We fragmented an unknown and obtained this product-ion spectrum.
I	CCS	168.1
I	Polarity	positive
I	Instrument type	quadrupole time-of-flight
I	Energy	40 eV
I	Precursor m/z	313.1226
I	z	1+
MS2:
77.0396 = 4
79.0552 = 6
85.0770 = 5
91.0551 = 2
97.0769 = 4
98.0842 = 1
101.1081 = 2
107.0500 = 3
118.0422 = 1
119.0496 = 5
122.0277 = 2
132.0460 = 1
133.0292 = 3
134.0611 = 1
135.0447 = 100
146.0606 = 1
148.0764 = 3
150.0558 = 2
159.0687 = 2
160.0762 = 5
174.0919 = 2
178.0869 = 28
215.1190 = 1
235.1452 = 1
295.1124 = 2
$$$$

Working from [M+H]+: M = 313.1226 - 1.0073 = 312.1153 Da.
Elemental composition C14H20N2O4S (+3.0 ppm, RDBE 6), picked from 49 formulas within 10 ppm.
Can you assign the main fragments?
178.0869 C10H12NO2+, loss of C4H9NO2S
160.0762 C10H10NO+, loss of C4H11NO3S
135.0447 C8H7O2+, loss of C6H14N2O2S
119.0496 C8H7O+, loss of C6H14N2O3S
79.0552 C6H7+, loss of C8H14N2O4S
Our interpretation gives 2-{[(3R)-4-methanesulfonyl-3-methylpiperazin-1-yl]methyl}benzoic acid (C14H20N2O4S): CC1CN(Cc2ccccc2C(=O)O)CCN1S(C)(=O)=O
Chiral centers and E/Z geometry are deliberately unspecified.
